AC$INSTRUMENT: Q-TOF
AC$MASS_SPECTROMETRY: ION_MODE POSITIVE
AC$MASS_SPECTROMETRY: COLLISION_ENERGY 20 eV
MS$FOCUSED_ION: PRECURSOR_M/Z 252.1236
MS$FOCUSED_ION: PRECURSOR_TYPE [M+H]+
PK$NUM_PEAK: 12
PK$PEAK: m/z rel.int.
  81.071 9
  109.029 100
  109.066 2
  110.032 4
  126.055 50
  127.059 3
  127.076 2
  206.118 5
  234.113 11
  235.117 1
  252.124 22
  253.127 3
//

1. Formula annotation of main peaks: 234.113 C13H16NO3+; 206.118 C12H16NO2+; 126.055 C6H8NO2+; 109.029 C6H5O2+; 81.071 C6H9+
2. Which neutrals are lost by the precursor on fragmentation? H2O (water) to 234.113, CH2O2 (formic acid (or H2O + CO)) to 206.118
3. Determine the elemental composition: C13H17NO4
4. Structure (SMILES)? c1coc(C(=O)NC2CCC(C(=O)O)CC2)c1C
